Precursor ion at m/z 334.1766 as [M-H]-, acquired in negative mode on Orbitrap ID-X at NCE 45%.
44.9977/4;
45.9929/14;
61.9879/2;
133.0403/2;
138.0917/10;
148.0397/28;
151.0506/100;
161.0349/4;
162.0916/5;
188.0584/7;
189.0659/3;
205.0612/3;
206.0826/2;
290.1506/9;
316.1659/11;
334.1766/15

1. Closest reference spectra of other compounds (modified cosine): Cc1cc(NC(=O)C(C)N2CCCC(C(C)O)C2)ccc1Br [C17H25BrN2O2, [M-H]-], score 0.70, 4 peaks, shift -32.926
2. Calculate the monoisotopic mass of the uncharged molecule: 335.1845
3. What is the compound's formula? C17H25N3O4
4. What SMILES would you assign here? Cc1c(NC(=O)C(C)N2CCCC(C(C)O)C2)cccc1[N+](=O)[O-]
